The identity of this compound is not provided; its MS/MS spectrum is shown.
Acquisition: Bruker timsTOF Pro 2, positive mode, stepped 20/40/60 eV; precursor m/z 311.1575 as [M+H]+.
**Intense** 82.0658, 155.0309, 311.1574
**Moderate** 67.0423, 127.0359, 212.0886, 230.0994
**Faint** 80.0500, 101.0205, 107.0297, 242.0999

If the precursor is [M+H]+, then M = 311.1575 - 1.0073 = 310.1502 Da.
28 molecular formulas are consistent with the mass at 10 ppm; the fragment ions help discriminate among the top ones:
C11H18N8O3 +0.1 ppm, 99%
C11H26N4O2S2 +1.6 ppm, 99%
C16H20F2N2O2 +3.0 ppm, 100%
C10H22N4O7 +4.4 ppm, 99%
C13H27ClN2O2S +6.6 ppm, 98%
C16H20F2N2O2 and C11H18N8O3 explain the fragments about equally well. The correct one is C16H20F2N2O2 (+3.0 ppm, RDBE 7).
Diagnostic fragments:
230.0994 C11H14F2NO2+, loss of C5H7N
212.0886 C11H12F2NO+, loss of C5H9NO
155.0309 C8H5F2O+, loss of C8H16N2O
127.0359 C7H5F2+, loss of C9H16N2O2
82.0658 C5H8N+, loss of C11H13F2NO2
67.0423 C4H5N+, loss of C12H16F2NO2
Fragment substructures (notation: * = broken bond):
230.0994 *OC(C)CN(*)C(=O)c1cc(F)c(C)cc1F
212.0886 *C(C)CN(*)C(=O)c1cc(F)c(C)cc1F
155.0309 *C(=O)c1cc(F)c(C)cc1F
127.0359 *c1cc(F)c(C)cc1F
All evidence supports C16H20F2N2O2 with the connectivity Cc1cc(F)c(C(=O)N2CC(C)OC3(CCNC3)C2)cc1F.
Without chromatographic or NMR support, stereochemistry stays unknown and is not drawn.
